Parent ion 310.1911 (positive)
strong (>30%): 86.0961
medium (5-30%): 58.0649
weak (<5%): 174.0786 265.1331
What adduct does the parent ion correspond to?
[M+H]+
Neutral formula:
C19H23N3O
Which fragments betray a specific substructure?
58.0649 = dimethyliminium
Elucidated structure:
CN(C)CCCOc1nn(Cc2ccccc2)c2ccccc12
Which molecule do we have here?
Benzydamine
Instrument:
Orbitrap ID-X
Energy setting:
NCE 30
